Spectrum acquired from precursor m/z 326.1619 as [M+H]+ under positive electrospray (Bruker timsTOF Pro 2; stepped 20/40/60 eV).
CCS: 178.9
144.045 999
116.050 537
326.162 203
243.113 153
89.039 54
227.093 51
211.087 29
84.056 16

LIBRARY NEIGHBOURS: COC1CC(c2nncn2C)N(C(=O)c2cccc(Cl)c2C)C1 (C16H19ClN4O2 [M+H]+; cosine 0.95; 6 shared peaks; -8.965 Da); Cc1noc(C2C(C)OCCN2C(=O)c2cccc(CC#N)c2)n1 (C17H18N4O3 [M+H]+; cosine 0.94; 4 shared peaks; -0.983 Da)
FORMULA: C17H19N5O2
SMILES: C(=O)(c1cccc2cc[nH]c12)N1CC(OC)CC1c1nncn1C
NAME: 7-[(2S,4R)-4-methoxy-2-(4-methyl-4H-1,2,4-triazol-3-yl)pyrrolidine-1-carbonyl]-1H-indole
